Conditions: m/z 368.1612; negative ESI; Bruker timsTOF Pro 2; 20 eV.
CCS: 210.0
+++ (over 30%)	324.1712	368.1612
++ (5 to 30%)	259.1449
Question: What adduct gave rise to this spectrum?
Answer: [M-H]-
Question: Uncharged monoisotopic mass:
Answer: 369.1689
Question: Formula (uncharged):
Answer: C20H23N3O4
Question: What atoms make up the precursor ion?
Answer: C20H22N3O4-
Question: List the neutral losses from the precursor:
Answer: CO2 (carbon dioxide) to 324.1712
Question: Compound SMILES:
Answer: C1COC2C1C(NC(=O)c1ccc(-n3ncc(C(=O)O)c3C)cc1)C2(C)C
